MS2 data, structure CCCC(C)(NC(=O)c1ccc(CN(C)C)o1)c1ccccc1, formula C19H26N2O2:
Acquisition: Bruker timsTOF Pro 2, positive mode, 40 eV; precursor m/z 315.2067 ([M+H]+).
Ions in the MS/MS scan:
ABUNDANT (over 30%): [79.0180,96.0447,105.0700,124.0398,157.0653]
LESS ABUNDANT (5 to 30%): [81.0337,91.0544,128.0622,129.0702]
LOW ABUNDANCE (up to 5%): [127.0544]
CCS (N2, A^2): 184.1
